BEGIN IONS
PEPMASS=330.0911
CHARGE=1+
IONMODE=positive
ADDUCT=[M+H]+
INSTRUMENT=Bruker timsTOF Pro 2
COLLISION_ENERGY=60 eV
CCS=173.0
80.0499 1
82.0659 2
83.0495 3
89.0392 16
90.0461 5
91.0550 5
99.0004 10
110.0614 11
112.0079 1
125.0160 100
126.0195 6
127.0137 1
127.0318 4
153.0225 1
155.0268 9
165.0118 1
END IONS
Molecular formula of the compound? C15H17ClFNO4. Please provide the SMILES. COc1ccc(Cl)cc1CC(=O)N1CCC(CF)(C(=O)O)C1.
